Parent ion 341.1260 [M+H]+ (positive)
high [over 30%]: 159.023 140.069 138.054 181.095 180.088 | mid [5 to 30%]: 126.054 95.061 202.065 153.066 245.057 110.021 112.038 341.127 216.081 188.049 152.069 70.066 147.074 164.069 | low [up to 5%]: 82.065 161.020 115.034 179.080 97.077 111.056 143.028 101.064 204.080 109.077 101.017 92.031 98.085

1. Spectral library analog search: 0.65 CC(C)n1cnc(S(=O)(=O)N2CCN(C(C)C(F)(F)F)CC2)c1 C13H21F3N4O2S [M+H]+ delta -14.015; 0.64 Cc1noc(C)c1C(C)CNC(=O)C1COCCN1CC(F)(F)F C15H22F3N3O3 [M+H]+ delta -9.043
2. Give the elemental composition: C12H19F3N4O2S
3. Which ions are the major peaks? 245.057 C7H12F3N2O2S+; 202.065 C7H12N3O2S+; 181.095 C7H12F3N2+; 159.023 C5H7N2O2S+; 140.069 C5H9F3N+; 138.054 C5H7F3N+; 126.054 C4H7F3N+; 110.021 C3H3F3N+
4. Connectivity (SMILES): Cc1nc(S(=O)(=O)N2CCCN(CC(F)(F)F)CC2)cn1C
5. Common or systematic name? 1-[(1,2-dimethyl-1H-imidazol-4-yl)sulfonyl]-4-(2,2,2-trifluoroethyl)-1,4-diazepane
6. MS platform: Bruker timsTOF Pro 2
7. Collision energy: 40 eV
8. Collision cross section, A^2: 165.3
